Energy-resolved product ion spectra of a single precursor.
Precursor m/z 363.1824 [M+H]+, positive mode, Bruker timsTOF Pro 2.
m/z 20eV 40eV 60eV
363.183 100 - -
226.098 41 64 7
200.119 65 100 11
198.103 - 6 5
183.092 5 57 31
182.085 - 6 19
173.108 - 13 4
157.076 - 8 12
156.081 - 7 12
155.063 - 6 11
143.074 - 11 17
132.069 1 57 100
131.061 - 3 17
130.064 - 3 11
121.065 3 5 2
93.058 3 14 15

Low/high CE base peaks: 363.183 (C21H23N4O2+) / 132.069 (C8H8N2+).
Fragments: 226.098 C13H12N3O+, 200.119 C12H14N3+, 183.092 C12H11N2+, 182.085 C12H10N2+, 157.076 C10H9N2+, 155.063 C10H7N2+, 132.069 C8H8N2+, 131.061 C8H7N2+
Formula: C21H22N4O2
Smiles: COc1ccccc1CNC(=O)Nc1c2c(nn1-c1ccccc1)CCC2
